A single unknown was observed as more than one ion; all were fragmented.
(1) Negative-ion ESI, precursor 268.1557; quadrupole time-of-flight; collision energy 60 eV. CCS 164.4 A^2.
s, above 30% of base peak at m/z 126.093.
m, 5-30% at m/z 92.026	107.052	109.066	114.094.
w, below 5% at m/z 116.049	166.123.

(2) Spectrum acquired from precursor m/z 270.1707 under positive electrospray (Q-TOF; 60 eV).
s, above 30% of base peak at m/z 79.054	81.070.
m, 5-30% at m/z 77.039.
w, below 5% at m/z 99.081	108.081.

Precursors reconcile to 269.1630 from 268.1557 as [M-H]-; 269.1634 from 270.1707 as [M+H]+.
Neutral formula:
C14H23NO4
Annotate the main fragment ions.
from the [M+H]+ precursor, 108.081 C7H10N+, 81.070 C6H9+, 79.054 C6H7+, 77.039 C6H5+
Top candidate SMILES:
OC(=O)C1CCCC(C(=O)NCC2(C)CCCO2)C1
